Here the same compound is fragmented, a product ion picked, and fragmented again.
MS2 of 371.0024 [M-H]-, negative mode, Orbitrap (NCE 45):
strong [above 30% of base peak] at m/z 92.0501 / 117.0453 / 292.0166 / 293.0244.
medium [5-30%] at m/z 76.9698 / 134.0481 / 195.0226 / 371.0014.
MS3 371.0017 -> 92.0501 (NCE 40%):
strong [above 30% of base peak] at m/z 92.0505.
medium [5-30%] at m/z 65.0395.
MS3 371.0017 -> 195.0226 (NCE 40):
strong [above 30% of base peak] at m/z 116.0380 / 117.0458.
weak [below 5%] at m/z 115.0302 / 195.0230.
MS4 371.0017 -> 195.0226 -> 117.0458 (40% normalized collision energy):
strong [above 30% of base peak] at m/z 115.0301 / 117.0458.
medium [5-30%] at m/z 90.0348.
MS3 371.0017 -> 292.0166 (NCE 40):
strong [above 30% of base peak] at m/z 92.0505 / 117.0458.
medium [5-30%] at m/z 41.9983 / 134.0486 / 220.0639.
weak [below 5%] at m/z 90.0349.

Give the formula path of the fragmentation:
C15H13Cl2N2O3S- -(C9H7Cl2NO3S)-> C6H6N-
C15H13Cl2N2O3S- -(C7H6Cl2O)-> C8H7N2O2S- -(CH2O2S)-> C7H5N2-
C15H13Cl2N2O3S- -(CH3O2S)-> C14H10Cl2N2O-
Give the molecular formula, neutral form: C15H14Cl2N2O3S. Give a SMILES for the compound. CS(=O)(=O)Nc1ccc(C(=O)NCc2ccc(Cl)cc2Cl)cc1.
